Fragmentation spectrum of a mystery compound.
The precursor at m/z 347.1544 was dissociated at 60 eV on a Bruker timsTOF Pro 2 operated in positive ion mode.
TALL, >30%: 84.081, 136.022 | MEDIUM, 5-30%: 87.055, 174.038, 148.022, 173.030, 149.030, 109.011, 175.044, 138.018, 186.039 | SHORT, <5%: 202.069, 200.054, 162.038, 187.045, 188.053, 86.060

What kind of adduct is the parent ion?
[M+H]+
Which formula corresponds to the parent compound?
C17H22N4O2S
Elucidated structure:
CC(=O)NCCNC(=O)N1CCCCC1c1nc2ccccc2s1
